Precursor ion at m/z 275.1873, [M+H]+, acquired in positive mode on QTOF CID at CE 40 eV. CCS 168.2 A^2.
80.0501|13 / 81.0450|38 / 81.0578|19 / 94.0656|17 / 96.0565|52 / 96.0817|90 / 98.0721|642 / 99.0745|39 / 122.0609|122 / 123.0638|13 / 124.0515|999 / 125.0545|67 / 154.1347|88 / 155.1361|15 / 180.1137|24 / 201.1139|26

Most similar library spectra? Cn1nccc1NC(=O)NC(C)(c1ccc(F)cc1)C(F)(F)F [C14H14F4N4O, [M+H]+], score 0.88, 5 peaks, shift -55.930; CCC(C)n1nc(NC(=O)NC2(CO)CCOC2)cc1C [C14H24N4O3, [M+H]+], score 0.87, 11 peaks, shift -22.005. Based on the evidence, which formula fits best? C15H22N4O. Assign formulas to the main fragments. 154.1347 C8H16N3+, 124.0515 C5H6N3O+, 122.0609 C7H8NO+, 98.0721 C4H8N3+, 96.0817 C6H10N+. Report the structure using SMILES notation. CCC(C)n1nc(NC(=O)c2[nH]c(C)cc2C)cc1C.
